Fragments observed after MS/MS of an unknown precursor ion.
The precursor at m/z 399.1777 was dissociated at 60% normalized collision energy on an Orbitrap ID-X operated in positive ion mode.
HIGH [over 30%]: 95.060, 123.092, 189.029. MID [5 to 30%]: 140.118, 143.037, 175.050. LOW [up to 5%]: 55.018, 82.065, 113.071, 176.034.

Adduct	[M+H]+
Precursor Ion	C19H23N6O4+
Formula	C19H22N6O4
Groups	amide, nitro, benzene ring, indole, pyrazole
Smiles	Cc1[nH]ncc1CCCNC(=O)CCNC(=O)c1cc2cccc([N+](=O)[O-])c2[nH]1
